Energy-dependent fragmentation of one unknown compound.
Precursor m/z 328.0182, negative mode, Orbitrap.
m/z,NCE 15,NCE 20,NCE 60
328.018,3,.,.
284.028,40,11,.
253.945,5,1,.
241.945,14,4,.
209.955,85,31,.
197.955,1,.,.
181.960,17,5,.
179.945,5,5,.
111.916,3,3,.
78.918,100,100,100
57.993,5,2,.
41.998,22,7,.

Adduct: [M-H]-
Fragments: 284.028 C12H15BrNO2-; 241.945 C8H5BrNO3-; 209.955 C8H5BrNO-; 181.960 C7H5BrN-; 78.918 Br-; 41.998 CNO-
Formula: C13H16BrNO4
Smiles: CC(C)(C)OC(=O)NC(C(=O)O)c1ccc(Br)cc1
